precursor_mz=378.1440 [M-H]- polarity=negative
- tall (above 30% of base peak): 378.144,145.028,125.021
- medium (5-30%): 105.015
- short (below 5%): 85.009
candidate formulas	C19H20F3N3O2 (+1.4 ppm), C14H27ClN5O3P (-7.2 ppm), C20H26ClNO4 (-9.9 ppm); 93 CHNOPSFCl formulas within 10 ppm
formula	C19H20F3N3O2
groups	amide; benzene ring; pyrazole; aryl fluoride
smiles	O=C(NC1CCOC1c1ccnn1CC1CC1)c1ccc(C(F)F)cc1F
instrument	Bruker timsTOF Pro 2
collision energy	stepped 20/40/60 eV
ccs	187.7
